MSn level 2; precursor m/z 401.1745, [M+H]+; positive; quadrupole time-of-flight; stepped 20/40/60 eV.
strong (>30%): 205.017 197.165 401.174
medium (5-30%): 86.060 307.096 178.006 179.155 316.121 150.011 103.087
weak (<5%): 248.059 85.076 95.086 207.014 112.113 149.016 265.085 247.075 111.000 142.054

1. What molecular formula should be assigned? C21H25ClN4O2
2. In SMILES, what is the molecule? CC(=O)N1CCN(C(=O)c2c[nH]nc2-c2cccc(Cl)c2)CC12CCCCC2
